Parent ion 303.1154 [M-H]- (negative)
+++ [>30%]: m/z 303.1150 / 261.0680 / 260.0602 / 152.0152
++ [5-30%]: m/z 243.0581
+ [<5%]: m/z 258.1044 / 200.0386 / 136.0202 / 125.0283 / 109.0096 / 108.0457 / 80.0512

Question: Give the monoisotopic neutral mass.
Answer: 304.1223
Question: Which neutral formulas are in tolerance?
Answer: C16H17FN2O3 (+1.2 ppm), C9H23ClFN4O2P (-1.5 ppm), C11H20F4N2OS (-1.9 ppm), C13H21ClF4O (+3.2 ppm), C8H22ClFN6OS (-7.1 ppm); 45 CHNOPSFCl formulas within 10 ppm
Question: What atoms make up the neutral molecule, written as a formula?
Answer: C16H17FN2O3
Question: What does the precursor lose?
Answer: C3H6 (propene) to 261.0680
Question: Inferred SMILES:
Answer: CC(C)Oc1cc(F)ccc1NC(=O)c1ccn(C)c(=O)c1
Question: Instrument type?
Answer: Bruker timsTOF Pro 2
Question: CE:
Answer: stepped 20/40/60 eV
Question: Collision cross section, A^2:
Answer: 172.2
